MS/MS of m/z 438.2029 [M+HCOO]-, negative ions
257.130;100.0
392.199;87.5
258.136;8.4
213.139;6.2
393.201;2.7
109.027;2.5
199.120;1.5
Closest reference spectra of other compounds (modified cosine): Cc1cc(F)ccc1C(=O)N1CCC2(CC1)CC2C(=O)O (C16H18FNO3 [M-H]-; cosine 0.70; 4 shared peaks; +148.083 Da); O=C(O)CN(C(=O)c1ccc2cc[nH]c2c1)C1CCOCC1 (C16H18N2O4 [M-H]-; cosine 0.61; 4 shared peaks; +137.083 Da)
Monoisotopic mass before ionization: 393.2052
Q: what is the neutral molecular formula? C23H27N3O3
What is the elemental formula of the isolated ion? C24H28N3O5-
Neutral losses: CH2O2 (formic acid from the adduct) to 392.199
Which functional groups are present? amide, benzene ring, morpholine, furan, imidazole
SMILES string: O=C(Cn1c(C2CCCCC2)nc2ccccc21)N1CCOCC1c1ccco1
Which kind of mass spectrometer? Bruker timsTOF Pro 2
CE: 20 eV
Collision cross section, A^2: 206.3
